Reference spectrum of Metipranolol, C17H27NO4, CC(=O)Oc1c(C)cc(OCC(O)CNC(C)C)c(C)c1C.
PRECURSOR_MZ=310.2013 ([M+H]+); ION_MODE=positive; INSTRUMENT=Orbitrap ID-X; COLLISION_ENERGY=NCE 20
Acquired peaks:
| m/z | rel. int. | ion |
|---|---|---|
| 72.0804 | 62 | C4H10N+ |
| 74.0597 | 22 | C3H8NO+ |
| 98.0961 | 52 | C6H12N+ |
| 116.1066 | 118 | C6H14NO+ |
| 191.1064 | 75 | C12H15O2+ |
| 207.1014 | 23 | C12H15O3+ |
| 233.1170 | 86 | C14H17O3+ |
| 268.1541 | 42 | C14H22NO4+ |
| 310.2013 | 999 | C17H28NO4+ |
